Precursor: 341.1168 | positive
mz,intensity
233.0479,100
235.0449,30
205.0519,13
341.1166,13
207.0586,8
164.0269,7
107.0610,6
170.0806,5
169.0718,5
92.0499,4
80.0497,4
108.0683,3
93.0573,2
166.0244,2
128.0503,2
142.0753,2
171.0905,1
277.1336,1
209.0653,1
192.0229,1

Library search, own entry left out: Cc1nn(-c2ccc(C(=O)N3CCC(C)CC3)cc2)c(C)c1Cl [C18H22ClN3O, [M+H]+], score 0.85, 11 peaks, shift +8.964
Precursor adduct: [M+H]+
Suggest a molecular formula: C18H17ClN4O
Structure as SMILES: Cc1nn(-c2ccc(C(=O)NCc3ccncc3)cc2)c(C)c1Cl
Instrument: Bruker timsTOF Pro 2
CE: 40 eV
CCS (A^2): 197.5
